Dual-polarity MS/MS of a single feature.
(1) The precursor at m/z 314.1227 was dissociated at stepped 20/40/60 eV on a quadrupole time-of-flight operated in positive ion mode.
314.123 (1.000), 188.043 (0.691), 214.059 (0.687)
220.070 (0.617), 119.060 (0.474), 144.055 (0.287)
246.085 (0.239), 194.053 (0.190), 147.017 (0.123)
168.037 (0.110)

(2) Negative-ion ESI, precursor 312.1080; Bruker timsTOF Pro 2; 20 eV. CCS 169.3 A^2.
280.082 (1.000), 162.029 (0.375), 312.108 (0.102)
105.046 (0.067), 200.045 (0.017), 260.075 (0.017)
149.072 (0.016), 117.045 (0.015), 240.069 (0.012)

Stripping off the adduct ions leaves 313.1154 from 314.1227 as [M+H]+; 313.1153 from 312.1080 as [M-H]-.
1. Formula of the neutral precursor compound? C13H14F3N5O
2. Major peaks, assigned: from the [M+H]+ precursor, 220.070 C8H9F3N3O+, 214.059 C9H7F3N3+, 188.043 C7H5F3N3+, 144.055 C8H6N3+, 119.060 C7H7N2+
3. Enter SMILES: COC1CC(c2ncc[nH]2)N(c2nccc(C(F)(F)F)n2)C1
